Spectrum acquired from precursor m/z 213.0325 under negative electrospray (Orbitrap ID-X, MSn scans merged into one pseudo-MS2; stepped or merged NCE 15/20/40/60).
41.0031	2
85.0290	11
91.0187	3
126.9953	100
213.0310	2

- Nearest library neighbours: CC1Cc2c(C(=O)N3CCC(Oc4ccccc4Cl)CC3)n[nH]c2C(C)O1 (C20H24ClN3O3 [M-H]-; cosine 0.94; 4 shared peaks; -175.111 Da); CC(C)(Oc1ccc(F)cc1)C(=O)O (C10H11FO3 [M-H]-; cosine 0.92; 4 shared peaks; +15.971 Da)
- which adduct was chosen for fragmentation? [M-H]-
- Anyone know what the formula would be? C10H11ClO3
- What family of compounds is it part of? Benzenoids > Benzene and substituted derivatives > Phenoxyacetic acid derivatives
- 2D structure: CC(C)(Oc1ccc(Cl)cc1)C(=O)O
- Compound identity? clofibric acid
